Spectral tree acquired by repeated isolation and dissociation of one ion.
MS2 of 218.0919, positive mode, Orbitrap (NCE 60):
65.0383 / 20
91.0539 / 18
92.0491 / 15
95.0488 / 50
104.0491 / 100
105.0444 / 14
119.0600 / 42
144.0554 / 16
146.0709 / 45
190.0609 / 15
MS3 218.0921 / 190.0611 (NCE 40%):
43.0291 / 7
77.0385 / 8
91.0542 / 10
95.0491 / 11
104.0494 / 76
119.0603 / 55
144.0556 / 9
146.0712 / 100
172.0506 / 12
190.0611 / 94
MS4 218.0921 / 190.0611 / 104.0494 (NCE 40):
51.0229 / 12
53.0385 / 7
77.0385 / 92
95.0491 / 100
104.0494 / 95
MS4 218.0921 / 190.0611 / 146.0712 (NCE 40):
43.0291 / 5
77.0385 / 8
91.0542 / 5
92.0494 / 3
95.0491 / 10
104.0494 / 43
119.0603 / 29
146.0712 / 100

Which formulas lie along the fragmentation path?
C11H12N3O2+, minus C2H4 gives C9H8N3O2+, minus CO2 gives C8H8N3+
{"adduct": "[M+H]+", "formula": "C11H11N3O2", "smiles": "CCn1cnnc1-c1ccc(C(=O)O)cc1", "name": "4-(4-ethyl-4H-1,2,4-triazol-3-yl)benzoic acid"}
